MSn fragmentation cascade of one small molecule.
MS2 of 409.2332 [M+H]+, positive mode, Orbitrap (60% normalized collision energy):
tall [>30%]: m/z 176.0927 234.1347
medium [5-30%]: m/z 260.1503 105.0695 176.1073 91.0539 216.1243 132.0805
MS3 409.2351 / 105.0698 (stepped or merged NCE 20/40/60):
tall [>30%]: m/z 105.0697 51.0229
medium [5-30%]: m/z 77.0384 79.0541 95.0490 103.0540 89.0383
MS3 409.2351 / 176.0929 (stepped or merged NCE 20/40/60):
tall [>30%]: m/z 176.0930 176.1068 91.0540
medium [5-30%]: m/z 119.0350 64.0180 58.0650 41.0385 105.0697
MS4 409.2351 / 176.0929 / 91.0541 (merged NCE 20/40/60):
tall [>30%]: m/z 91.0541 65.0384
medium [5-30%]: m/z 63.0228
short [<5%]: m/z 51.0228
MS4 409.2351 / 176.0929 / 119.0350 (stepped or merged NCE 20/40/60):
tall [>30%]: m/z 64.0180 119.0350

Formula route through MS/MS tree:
C22H29N6O2+, minus C14H20N6O2 gives C8H9+
C22H29N6O2+, minus C14H19NO2 gives C8H10N5+, minus CH3N5 gives C7H7+
C22H29N6O2+, minus C14H19NO2 gives C8H10N5+, minus C3H7N gives C5H3N4+
FORMULA	C22H28N6O2
SMILES	CC1CN(c2ncnc3c2cnn3CCNC(=O)CCc2ccccc2)CC(C)O1
